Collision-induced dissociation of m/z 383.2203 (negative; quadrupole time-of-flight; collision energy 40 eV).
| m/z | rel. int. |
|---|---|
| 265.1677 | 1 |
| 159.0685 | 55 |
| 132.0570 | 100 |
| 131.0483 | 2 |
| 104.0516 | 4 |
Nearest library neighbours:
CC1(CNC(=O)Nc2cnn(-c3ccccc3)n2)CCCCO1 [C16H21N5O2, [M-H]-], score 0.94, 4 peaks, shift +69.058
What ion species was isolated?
[M-H]-
Top-ranked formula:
C20H28N6O2
Seeing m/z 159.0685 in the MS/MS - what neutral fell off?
C12H20N2O2
What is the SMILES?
O=C(NCC1(N2CCOCC2)CCCCC1)Nc1cnn(-c2ccccc2)n1
